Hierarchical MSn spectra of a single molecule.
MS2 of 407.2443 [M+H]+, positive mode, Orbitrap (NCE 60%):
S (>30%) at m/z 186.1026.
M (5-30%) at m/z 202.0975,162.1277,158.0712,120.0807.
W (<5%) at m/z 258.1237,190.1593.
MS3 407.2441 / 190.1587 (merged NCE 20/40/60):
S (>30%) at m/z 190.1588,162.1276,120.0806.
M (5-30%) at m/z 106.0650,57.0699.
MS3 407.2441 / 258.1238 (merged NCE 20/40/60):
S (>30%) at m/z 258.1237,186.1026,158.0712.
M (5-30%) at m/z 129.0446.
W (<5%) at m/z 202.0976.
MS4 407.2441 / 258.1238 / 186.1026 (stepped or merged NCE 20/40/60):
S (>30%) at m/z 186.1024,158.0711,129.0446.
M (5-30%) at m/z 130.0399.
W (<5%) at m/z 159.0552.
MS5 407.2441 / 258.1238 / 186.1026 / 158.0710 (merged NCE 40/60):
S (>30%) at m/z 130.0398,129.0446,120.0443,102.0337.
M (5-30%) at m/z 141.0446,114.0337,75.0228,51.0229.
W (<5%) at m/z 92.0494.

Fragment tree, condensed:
C24H31N4O2+, minus C11H11N3O2 gives C13H20N+
C24H31N4O2+, minus C10H15N gives C14H16N3O2+, minus C3H4O2 gives C11H12N3+, minus C2H4 gives C9H8N3+
1. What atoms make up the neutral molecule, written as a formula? C24H30N4O2
2. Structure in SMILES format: CCCCN(CCCNc1nc(C(=O)OCC)nc2ccccc12)c1ccccc1
3. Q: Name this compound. ethyl 4-({3-[butyl(phenyl)amino]propyl}amino)quinazoline-2-carboxylate
